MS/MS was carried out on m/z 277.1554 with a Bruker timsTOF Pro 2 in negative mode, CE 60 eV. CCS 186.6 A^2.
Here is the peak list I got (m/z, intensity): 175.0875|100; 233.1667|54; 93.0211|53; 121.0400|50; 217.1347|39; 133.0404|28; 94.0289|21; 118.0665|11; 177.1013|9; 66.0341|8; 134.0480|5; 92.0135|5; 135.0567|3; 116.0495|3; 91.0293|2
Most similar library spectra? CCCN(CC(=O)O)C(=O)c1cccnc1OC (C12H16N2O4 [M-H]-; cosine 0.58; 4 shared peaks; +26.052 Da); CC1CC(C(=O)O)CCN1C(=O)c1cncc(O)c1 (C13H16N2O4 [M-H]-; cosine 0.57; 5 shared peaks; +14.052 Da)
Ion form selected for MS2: [M-H]-
Neutral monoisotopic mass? 278.1630
Formula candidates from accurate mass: C15H22N2O3 (-1.3 ppm), C8H19FN8O2 (+4.2 ppm), C14H27ClO3 (-7.9 ppm); 12 CHNOPSFCl formulas within 10 ppm
What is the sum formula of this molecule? C15H22N2O3
Peak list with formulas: 233.1667 C14H21N2O-; 217.1347 C13H17N2O-; 177.1013 C10H13N2O-; 175.0875 C10H11N2O-; 133.0404 C7H5N2O-; 121.0400 C6H5N2O-; 94.0289 C5H4NO-; 93.0211 C5H3NO-
Structure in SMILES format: CC(C)(C)C1CCN(C(=O)c2c[nH]c(C(=O)O)c2)CC1
Record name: 4-(4-tert-butylpiperidine-1-carbonyl)-1H-pyrrole-2-carboxylic acid
